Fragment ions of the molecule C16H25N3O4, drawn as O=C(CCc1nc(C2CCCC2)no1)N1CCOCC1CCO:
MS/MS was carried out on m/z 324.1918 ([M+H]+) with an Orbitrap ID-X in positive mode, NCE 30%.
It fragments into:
{"mz_array": [58.0651,71.0491,86.0600,114.0913,125.0345,132.1019,165.0659,168.1020,214.1075,238.1187,306.1812,324.1920],
 "intensity_array": [14,27,67,97,33,28,100,50,37,23,70,15]}
